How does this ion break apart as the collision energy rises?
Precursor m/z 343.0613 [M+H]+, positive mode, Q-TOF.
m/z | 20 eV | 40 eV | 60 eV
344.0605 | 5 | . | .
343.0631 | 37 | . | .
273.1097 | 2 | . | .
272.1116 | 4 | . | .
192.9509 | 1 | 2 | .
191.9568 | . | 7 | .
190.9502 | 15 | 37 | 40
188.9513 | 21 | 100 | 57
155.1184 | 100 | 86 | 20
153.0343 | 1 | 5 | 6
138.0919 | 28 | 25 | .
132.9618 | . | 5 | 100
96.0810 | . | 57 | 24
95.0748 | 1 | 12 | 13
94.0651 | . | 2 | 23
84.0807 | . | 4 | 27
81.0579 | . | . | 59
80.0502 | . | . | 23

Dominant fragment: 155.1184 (C8H15N2O+) at low energy, 132.9618 (C5H3Cl2+) at high energy.
- Write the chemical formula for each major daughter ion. 188.9513 C7H3Cl2O2+; 155.1184 C8H15N2O+; 138.0919 C8H12NO+; 132.9618 C5H3Cl2+; 96.0810 C6H10N+; 95.0748 C6H9N+; 94.0651 C6H8N+; 84.0807 C5H10N+
- Assigned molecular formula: C15H16Cl2N2O3
- In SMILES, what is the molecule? Cc1noc(C)c1C(C)CNC(=O)c1c(O)cc(Cl)cc1Cl
- What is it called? 2,4-dichloro-N-[2-(3,5-dimethyl-1,2-oxazol-4-yl)propyl]-6-hydroxybenzamide
